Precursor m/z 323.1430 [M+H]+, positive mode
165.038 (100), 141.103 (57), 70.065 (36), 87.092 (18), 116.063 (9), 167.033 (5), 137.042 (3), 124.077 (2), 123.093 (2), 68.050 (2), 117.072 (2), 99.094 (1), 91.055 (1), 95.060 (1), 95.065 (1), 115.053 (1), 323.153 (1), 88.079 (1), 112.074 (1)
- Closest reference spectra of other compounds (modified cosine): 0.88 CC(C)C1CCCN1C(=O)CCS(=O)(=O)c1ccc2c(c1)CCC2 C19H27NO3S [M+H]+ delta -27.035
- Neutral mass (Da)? 322.1351
- Which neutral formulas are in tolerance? C16H19F5O (+0.4 ppm), C14H16F2N6O (+1.1 ppm), C16H22N2O3S (+1.9 ppm), C21H19FO2 (-3.7 ppm), C16H25ClF2S (+7.3 ppm); 44 CHNOPSFCl formulas within 10 ppm
- Molecular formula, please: C16H22N2O3S
- Which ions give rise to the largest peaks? 165.038 C9H9OS+, 141.103 C7H13N2O+, 116.063 C9H8+, 87.092 C4H11N2+, 70.065 C4H8N+
- Substructures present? amide, sulfone, primary amine, benzene ring, pyrrolidine
- Compound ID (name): 1-[(3S)-3-aminopyrrolidin-1-yl]-3-(2,3-dihydro-1H-indene-5-sulfonyl)propan-1-one
- Canonical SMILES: C1CN(C(=O)CCS(=O)(=O)c2ccc3c(c2)CCC3)CC1N
- Which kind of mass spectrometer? Bruker timsTOF Pro 2
- Which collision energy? 40 eV
- Collision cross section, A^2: 180.2
